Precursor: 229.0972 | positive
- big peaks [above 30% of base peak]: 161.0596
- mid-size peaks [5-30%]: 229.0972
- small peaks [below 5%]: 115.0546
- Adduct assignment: [M+H]+
- Candidate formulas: C13H12N2O2 (+0.2 ppm), C8H13ClN6 (+4.0 ppm), C10H13FN2O3 (-4.8 ppm); 8 CHNOPSFCl formulas within 5 ppm
- Formula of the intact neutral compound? C13H12N2O2
- Fragment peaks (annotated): 161.0596 C10H9O2+
- Which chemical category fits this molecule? Cinnamic acids and derivatives / Cinnamic acids
- Proper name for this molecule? ozagrel
- Structural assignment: O=C(O)C=Cc1ccc(Cn2ccnc2)cc1
- Instrument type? Orbitrap ID-X
- Collision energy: NCE 20%
